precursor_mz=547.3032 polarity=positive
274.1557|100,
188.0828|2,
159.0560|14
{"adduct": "[2M+H]+", "neutral_mass": "273.1477", "formula": "C15H19N3O2", "precursor_ion": "C30H39N6O4+", "smiles": "Cn1cnc2cc(C(=O)N3CC(C(C)(C)O)C3)ccc21", "instrument": "Bruker timsTOF Pro 2", "collision_energy": "40 eV", "ccs": "233.8"}
